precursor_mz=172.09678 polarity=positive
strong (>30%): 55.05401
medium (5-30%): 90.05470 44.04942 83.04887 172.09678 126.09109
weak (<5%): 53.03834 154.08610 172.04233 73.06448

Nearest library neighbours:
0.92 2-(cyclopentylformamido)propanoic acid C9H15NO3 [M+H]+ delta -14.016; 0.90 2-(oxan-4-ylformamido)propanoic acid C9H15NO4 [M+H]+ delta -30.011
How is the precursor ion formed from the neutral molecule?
[M+H]+
Possible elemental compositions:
C8H13NO3 (-0.2 ppm)
Candidate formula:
C8H13NO3
Q: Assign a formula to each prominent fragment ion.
126.09109 C7H12NO+; 90.05470 C3H8NO2+; 83.04887 C5H7O+; 55.05401 C4H7+; 53.03834 C4H5+; 44.04942 C2H6N+
Best-matching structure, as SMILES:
CC(NC(=O)C1CCC1)C(=O)O
Instrument:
Orbitrap ID-X, MSn scans merged into one pseudo-MS2
Collision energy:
stepped or merged NCE 15/20/40/60
